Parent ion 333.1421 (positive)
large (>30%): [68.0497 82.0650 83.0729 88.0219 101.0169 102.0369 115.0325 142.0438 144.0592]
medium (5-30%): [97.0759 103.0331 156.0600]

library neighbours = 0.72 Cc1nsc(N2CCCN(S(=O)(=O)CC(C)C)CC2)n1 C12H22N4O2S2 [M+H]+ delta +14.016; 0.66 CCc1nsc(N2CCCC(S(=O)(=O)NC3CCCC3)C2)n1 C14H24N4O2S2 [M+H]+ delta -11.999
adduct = [M+H]+
neutral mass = 332.1341
candidate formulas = C13H24N4O2S2 (+2.3 ppm), C11H15F3N8O (+8.2 ppm), C10H26ClN4O4P (-9.6 ppm); 60 CHNOPSFCl formulas within 10 ppm
formula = C13H24N4O2S2
rdbe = 4
smiles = CCCCS(=O)(=O)N1CCCN(c2nc(CC)ns2)CC1
name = 1-(butane-1-sulfonyl)-4-(3-ethyl-1,2,4-thiadiazol-5-yl)-1,4-diazepane
instrument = Bruker timsTOF Pro 2
collision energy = 60 eV
ccs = 171.4
